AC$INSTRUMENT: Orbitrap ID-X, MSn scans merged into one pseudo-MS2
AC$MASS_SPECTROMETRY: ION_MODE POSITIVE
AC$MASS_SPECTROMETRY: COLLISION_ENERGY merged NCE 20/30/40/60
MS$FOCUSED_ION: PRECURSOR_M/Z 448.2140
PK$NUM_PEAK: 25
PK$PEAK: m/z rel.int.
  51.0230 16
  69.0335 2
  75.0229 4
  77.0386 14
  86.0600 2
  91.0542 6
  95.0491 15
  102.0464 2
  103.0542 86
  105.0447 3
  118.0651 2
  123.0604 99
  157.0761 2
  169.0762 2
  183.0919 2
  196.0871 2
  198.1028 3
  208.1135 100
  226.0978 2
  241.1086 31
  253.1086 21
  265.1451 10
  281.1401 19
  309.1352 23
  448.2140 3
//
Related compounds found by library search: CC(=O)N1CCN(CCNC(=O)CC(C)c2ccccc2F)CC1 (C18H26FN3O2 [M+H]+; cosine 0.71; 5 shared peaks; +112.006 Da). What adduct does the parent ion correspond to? [M+H]+. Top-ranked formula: C25H26FN5O2. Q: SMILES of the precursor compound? Cc1ccc(-n2cc3c(C)nn(CCCC(=O)NCCc4ccc(F)cc4)c(=O)c3n2)cc1. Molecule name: K-Ras-PDEdelta-IN-1.
